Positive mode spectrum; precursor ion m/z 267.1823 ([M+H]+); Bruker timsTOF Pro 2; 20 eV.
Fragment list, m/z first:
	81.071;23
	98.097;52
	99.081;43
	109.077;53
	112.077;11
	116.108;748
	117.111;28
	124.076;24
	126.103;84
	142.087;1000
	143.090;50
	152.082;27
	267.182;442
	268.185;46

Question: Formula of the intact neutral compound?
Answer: C13H22N4O2
Question: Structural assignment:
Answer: Cn1cc(CCNC(=O)N2CCC(CO)CC2)cn1
